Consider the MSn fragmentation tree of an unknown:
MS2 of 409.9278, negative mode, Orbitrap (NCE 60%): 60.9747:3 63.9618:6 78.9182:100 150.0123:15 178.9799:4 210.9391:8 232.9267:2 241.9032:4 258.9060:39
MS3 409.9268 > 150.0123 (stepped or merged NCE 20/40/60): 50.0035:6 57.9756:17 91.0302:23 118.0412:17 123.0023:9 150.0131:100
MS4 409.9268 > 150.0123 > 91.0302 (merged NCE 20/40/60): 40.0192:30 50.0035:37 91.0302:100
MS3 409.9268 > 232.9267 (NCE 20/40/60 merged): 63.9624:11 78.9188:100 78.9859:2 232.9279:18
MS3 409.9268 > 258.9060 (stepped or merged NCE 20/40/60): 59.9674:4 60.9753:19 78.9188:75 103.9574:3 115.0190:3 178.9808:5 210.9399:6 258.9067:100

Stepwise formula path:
C14H9BrN3O3S2- -(C8H5BrO3S)-> C6H4N3S- -(CHNS)-> C5H3N2-
C14H9BrN3O3S2- -(C7H3N3OS)-> C7H6BrO2S-
C14H9BrN3O3S2- -(C6H5N3S)-> C8H4BrO3S-
Adduct: [M-H]-
Formula: C14H10BrN3O3S2
Smiles: O=S(=O)(CC(=O)Nc1cccc2nsnc12)c1ccc(Br)cc1
